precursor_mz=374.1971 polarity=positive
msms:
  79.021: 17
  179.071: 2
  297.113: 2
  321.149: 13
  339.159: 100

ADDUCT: [M+NH4]+
CANDIDATE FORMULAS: C14H30ClN2O4P (+0.3 ppm), C21H24O5 (+2.5 ppm), C19H29FOS2 (-3.1 ppm), C9H19F3N10O2 (-3.3 ppm), C19H21FN4O2 (-4.4 ppm); 31 CHNOPSFCl formulas within 5 ppm
FORMULA: C21H24O5
FRAGMENTS: 339.159 C21H23O4+, 321.149 C21H21O3+
SMILES: C(Cc1ccccc1)c1cc(OC)c2c(c1C(=O)O)OC(C(C)(C)O)C2
INSTRUMENT: Orbitrap ID-X
COLLISION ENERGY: 20% (normalized)
